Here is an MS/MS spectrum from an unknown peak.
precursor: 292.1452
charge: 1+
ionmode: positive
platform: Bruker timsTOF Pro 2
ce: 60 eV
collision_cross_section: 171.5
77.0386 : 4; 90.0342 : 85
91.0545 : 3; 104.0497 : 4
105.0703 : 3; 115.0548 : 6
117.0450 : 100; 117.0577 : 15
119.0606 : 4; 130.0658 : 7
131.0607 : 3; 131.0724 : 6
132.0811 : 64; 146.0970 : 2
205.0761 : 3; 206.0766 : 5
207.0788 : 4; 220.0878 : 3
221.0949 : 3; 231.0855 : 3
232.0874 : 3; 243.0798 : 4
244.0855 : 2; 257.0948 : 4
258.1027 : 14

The [M+H]+ assignment implies a neutral mass of 292.1452 - 1.0073 = 291.1379 Da.
Taking C18H17N3O from the 20 candidates at 10 ppm (+2.6 ppm error, RDBE 12).
Given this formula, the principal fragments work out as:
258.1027 C17H12N3+, loss of CH6O
132.0811 C9H10N+, loss of C9H8N2O
117.0577 C8H7N+, loss of C10H11N2O
117.0450 C7H5N2+, loss of C11H13NO
90.0342 C6H4N+, loss of C12H14N2O
Bond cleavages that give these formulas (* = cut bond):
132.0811 *C1CCc2ccccc2N1*
117.0450 *c1ccc(C#N)c(C)n1
90.0342 *c1ccc(*)c(C)n1
Annotation: Cc1nc(C(=O)N2c3ccccc3CCC2C)ccc1C#N, C18H17N3O
